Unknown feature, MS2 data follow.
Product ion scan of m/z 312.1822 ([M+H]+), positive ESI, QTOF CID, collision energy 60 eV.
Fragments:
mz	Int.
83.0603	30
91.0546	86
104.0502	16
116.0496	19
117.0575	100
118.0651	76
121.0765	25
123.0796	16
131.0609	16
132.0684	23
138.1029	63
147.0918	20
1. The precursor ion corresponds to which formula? C17H22N5O+
2. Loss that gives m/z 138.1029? C10H10N2O
3. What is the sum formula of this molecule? C17H21N5O
4. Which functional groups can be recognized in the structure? lactam, pyridine, pyrimidine
5. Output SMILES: C(C)c1nc(C)cc(NC2CC(=O)N(C)C2c2cccnc2)n1
